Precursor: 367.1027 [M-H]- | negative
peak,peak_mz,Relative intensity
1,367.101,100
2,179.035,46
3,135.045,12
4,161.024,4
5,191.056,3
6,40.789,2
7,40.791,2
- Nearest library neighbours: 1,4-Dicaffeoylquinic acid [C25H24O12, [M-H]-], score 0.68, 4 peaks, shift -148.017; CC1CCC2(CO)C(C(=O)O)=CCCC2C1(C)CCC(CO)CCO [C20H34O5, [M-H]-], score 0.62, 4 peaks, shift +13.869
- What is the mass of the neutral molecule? 368.1107
- Which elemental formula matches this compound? C17H20O9
- Assigned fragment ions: 191.056 C7H11O6-, 179.035 C9H7O4-, 161.024 C9H5O3-, 135.045 C8H7O2-
- Which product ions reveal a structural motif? 191.056 = quinate, 179.035 = caffeate
- Can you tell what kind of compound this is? Alcohols and polyols
- What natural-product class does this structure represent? Shikimates and Phenylpropanoids; Phenylpropanoids (C6-C3)
- Deduced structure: COC(=O)C1(O)CC(O)C(O)C(OC(=O)C=Cc2ccc(O)c(O)c2)C1
- Known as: Methyl chlorogenate
- Known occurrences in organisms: Sinoadina racemosa, Chimarrhis turbinata, Centaurea bracteata and others
- Instrument: Orbitrap ID-X
- CE: NCE 20
